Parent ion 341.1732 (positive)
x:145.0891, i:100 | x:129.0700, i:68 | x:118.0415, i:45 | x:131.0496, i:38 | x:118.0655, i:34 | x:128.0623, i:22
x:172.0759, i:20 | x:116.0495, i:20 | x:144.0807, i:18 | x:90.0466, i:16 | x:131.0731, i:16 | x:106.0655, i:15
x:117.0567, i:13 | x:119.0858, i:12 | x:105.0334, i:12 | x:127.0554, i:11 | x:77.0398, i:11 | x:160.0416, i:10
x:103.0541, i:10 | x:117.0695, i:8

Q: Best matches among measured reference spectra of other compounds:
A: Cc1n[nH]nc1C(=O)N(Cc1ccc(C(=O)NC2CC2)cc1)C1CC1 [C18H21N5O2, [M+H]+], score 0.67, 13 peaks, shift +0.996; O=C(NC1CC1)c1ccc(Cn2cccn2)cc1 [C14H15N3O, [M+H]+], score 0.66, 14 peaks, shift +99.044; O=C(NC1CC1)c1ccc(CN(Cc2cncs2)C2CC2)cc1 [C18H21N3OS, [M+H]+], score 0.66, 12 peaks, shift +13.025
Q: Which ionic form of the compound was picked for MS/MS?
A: [M+H]+
Q: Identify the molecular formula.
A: C17H20N6O2
Q: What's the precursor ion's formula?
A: C17H21N6O2+
Q: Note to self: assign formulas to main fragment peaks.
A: 145.0891 C10H11N+, 131.0496 C9H7O+, 129.0700 C10H9+
Q: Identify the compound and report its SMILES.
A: O=C(NC1CC1)c1ccc(CN(C(=O)Cn2cnnn2)C2CC2)cc1
Q: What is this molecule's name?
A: N-cyclopropyl-4-{[N-cyclopropyl-2-(1H-1,2,3,4-tetrazol-1-yl)acetamido]methyl}benzamide
Q: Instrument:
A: Bruker timsTOF Pro 2
Q: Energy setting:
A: 40 eV
Q: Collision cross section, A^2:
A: 174.5
